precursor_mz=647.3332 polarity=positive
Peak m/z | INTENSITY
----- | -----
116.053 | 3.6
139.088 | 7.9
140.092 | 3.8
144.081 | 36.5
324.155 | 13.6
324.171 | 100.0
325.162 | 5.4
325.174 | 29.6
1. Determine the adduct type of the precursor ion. [2M+H]+
2. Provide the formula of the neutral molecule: C19H21N3O2
3. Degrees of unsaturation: 11
4. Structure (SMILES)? CCn1cc(NC(=O)CCc2cn(C)c3ccccc23)ccc1=O
5. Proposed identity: N-(1-ethyl-6-oxo-1,6-dihydropyridin-3-yl)-3-(1-methyl-1H-indol-3-yl)propanamide
6. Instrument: Bruker timsTOF Pro 2
7. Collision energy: 20/40/60 eV combined
8. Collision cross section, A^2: 268.3
